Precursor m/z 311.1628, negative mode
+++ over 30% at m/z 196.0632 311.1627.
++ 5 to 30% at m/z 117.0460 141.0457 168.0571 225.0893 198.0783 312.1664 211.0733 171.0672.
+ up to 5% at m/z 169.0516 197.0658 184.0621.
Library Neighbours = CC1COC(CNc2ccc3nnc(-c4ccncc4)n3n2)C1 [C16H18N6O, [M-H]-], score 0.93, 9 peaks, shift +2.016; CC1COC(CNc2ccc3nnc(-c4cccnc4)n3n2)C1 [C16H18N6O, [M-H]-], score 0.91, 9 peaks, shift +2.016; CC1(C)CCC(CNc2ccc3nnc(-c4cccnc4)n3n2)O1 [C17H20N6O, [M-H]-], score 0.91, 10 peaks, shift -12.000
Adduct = [M-H]-
Formula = C16H20N6O
Fragments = 225.0893 C11H9N6-; 198.0783 C10H8N5-; 196.0632 C10H6N5-
Rdbe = 10
Smiles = CC(C)CC(O)CNc1ccc2nnc(-c3ccncc3)n2n1
Instrument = Bruker timsTOF Pro 2
Collision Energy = 20/40/60 eV combined
Ccs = 177.5
